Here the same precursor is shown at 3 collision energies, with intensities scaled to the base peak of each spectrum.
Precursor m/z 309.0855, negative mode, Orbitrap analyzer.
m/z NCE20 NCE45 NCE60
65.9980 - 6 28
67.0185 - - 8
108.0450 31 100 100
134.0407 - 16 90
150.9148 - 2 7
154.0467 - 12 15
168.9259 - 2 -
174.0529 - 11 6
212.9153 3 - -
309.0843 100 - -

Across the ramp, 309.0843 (C15H12F3N2O2-) is the base peak at the low end and 108.0450 (C6H6NO-) at the high end.
adduct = [M-H]-
fragments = 174.0529 C8H7F3N-, 154.0467 C8H6F2N-, 134.0407 C8H5FN-, 108.0450 C6H6NO-, 65.9980 C3NO-
formula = C15H13F3N2O2
class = Trifluoromethylbenzenes
smiles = Cc1cc(NC(=O)C(C#N)=C(O)C2CC2)ccc1C(F)(F)F
name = Laflunimus
